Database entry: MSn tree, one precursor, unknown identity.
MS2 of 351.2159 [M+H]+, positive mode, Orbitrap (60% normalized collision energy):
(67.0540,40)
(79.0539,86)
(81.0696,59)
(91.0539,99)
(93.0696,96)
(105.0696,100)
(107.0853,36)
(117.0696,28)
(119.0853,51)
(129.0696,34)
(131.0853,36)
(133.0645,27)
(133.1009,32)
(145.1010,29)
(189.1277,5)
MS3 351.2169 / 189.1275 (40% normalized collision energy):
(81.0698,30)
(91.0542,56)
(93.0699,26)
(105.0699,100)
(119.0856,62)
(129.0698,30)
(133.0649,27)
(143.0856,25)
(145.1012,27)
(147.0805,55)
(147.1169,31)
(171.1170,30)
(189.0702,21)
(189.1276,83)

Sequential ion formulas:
C20H31O5+, minus C7H14O4 gives C13H17O+
Question: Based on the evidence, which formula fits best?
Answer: C20H30O5
Question: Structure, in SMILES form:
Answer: CCC=CCC1=C(CCCCC(CCC(=O)O)OC(C)=O)CCC1=O
Question: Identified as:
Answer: 4-acetyloxy-8-(3-oxo-2-pent-2-enylcyclopenten-1-yl)octanoic acid
